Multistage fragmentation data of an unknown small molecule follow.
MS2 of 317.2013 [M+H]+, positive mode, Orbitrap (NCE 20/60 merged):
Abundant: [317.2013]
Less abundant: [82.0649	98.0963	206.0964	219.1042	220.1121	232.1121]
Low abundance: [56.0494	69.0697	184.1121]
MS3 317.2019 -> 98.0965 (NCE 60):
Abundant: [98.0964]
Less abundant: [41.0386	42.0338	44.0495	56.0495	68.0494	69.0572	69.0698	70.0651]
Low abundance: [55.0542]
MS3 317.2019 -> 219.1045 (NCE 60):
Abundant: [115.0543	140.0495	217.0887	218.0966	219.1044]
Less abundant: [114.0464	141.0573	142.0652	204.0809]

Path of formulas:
C22H25N2+ -(C16H13N)-> C6H12N+
C22H25N2+ -(C6H12N)-> C16H13N+
Identify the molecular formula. C22H24N2. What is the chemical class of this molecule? Quinolines and derivatives / Phenylquinolines. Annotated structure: C(CC1CCNCC1)c1cc(-c2ccccc2)nc2ccccc12. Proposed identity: Pipequaline.
